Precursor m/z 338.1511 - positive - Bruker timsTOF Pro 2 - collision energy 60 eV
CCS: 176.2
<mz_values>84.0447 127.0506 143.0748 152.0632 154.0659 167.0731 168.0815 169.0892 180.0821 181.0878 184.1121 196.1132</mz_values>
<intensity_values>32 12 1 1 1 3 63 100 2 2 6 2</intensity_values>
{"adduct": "[M+H]+", "formula": "C19H19N3O3", "smiles": "c1ccc(-c2ccccc2N(C)C(=O)CN2CCC(=O)NC2=O)cc1"}
